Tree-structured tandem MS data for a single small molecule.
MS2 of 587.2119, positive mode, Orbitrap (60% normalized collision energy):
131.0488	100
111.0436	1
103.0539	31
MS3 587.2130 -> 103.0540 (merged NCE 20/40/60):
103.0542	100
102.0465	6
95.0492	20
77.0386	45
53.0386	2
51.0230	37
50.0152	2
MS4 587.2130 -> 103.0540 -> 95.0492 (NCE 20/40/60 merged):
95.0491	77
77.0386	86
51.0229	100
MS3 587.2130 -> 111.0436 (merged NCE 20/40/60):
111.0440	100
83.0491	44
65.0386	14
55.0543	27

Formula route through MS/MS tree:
C30H35O12+ -(C22H28O12)-> C8H7+
C30H35O12+ -(C24H28O10)-> C6H7O2+
{"adduct": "[M+H]+", "formula": "C30H34O12", "class": "Cinnamic acids and derivatives / Cinnamic acid esters", "smiles": "CC1OC(OCC2OC(OC(=O)C=Cc3ccccc3)C(O)C(O)C2O)C(OC(=O)C=Cc2ccccc2)C(O)C1O"}
